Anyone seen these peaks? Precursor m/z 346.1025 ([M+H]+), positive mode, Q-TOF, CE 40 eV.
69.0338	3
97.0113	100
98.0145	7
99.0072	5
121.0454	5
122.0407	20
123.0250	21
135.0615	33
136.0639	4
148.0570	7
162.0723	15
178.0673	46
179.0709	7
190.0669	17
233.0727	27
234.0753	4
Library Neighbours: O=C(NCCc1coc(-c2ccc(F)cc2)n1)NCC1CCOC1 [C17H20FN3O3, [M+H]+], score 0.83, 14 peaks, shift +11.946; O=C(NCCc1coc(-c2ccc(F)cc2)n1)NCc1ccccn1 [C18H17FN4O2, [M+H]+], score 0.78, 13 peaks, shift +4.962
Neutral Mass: 345.0947
Formula: C17H16FN3O2S
Name: 3-{2-[2-(4-fluorophenyl)-1,3-oxazol-4-yl]ethyl}-1-[(thiophen-2-yl)methyl]urea
Smiles: O=C(NCCc1coc(-c2ccc(F)cc2)n1)NCc1cccs1
